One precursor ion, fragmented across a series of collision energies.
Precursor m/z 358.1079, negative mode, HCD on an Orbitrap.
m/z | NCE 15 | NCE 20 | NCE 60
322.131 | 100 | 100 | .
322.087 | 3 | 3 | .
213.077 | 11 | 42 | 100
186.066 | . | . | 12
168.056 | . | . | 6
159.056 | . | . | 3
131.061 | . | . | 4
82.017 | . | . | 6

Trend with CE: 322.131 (C17H16N5O2-) dominant early, 213.077 (C11H9N4O-) dominant late.
1. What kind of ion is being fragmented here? [M+Cl]-
2. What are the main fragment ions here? 322.131 C17H16N5O2-; 213.077 C11H9N4O-
3. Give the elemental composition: C17H17N5O2
4. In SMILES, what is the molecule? Cc1noc(C)c1CN1CC(O)=C(c2nc3ccccc3[nH]2)C1=N
